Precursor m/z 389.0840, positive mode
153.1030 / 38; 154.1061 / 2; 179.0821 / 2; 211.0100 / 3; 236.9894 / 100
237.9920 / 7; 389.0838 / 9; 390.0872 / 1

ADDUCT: [M+H]+
CANDIDATE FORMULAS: C18H17ClN4O2S (+1.7 ppm), C23H14ClFN2O (-3.0 ppm), C9H15F6N4O4P (+8.3 ppm); 200 CHNOPSFCl formulas within 10 ppm
FORMULA: C18H17ClN4O2S
FRAGMENTS: 236.9894 C10H6ClN2OS+; 211.0100 C9H8ClN2S+; 153.1030 C8H13N2O+
SMILES: C(=O)(Nc1nc(-c2ccc(Cl)cc2)cs1)C1CCOC1c1ccnn1C
INSTRUMENT: Bruker timsTOF Pro 2
COLLISION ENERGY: 20 eV
CCS: 192.8
